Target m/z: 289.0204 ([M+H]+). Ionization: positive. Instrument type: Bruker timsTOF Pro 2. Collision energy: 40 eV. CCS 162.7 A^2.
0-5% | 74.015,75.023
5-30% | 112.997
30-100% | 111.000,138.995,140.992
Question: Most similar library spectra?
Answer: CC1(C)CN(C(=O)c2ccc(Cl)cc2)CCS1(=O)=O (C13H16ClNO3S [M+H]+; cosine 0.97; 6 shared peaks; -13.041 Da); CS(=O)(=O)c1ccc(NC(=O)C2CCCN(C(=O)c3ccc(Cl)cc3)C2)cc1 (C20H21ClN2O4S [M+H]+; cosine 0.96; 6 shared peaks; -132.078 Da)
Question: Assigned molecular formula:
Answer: C14H9ClN2OS
Question: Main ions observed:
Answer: 138.995 C7H4ClO+; 111.000 C6H4Cl+; 75.023 C6H3+
Question: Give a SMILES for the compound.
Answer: O=C(Nc1nc2ccccc2s1)c1ccc(Cl)cc1
Question: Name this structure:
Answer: N-(1,3-benzothiazol-2-yl)-4-chlorobenzamide
